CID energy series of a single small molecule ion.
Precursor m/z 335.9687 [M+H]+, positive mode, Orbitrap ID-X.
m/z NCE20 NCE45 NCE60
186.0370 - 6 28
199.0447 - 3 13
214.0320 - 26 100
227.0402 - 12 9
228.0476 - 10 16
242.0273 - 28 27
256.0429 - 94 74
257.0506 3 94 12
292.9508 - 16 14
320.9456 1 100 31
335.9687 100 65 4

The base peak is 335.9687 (C14H11BrNO2S+) when the collision energy is low and 214.0320 (C12H8NOS+) when it is high.
{"formula": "C14H10BrNO2S", "smiles": "COc1cc(-c2nc3ccccc3s2)cc(Br)c1O", "name": "4-(1,3-benzothiazol-2-yl)-2-bromo-6-methoxyphenol"}
